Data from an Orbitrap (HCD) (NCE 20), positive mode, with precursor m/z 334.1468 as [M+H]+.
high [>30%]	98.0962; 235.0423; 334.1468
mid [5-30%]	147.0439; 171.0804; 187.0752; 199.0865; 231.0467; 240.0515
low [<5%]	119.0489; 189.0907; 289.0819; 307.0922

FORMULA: C18H23NO3S
PRECURSOR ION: C18H24NO3S+
GROUPS: sulfonamide; benzene ring
SMILES: CCOc1ccc2cc(S(=O)(=O)N3CCCCCC3)ccc2c1
NAME: 1-(6-ethoxynaphthalen-2-yl)sulfonylazepane
